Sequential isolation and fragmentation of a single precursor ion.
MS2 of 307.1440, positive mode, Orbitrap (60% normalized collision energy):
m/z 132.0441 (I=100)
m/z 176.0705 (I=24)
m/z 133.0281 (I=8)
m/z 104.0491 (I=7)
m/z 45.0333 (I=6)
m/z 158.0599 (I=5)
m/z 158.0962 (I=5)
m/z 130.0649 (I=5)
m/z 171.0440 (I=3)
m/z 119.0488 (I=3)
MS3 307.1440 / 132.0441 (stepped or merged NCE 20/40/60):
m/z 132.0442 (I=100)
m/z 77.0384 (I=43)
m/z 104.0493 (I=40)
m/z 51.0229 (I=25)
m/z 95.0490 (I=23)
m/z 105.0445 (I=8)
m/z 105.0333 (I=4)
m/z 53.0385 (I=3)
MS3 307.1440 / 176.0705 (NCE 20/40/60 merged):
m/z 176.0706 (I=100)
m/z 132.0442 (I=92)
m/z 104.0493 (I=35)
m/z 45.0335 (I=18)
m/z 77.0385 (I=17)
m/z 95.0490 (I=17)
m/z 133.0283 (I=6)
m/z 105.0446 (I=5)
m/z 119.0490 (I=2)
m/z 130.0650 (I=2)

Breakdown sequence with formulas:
C19H19N2O2+, minus C11H13NO gives C8H6NO+
C19H19N2O2+, minus C9H9N gives C10H10NO2+
1. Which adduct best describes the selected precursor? [M+H]+
2. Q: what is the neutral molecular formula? C19H18N2O2
3. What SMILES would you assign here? Cn1cc(C2c3ccccc3C(=O)N2CCO)c2ccccc21
